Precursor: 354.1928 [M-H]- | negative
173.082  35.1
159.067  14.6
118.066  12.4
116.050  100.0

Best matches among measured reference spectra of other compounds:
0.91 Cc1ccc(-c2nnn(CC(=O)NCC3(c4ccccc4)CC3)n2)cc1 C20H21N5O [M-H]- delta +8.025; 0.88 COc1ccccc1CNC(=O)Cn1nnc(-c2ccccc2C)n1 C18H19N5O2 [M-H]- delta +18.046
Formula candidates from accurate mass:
C14H26ClN9 (+0.3 ppm), C16H29ClF3N3 (-0.4 ppm), C19H25N5O2 (-2.1 ppm), C12H30FN7S2 (+3.6 ppm); 18 CHNOPSFCl formulas within 5 ppm
So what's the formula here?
C19H25N5O2
Peak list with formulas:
173.082 C9H9N4-; 159.067 C8H7N4-; 118.066 C8H8N-
If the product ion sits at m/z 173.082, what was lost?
C10H15NO2
RDBE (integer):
10
Connectivity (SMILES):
Cc1ccc(-c2nnn(CC(=O)NC3CCCC34CCOCC4)n2)cc1
Instrument:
Orbitrap ID-X
Energy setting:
NCE 30
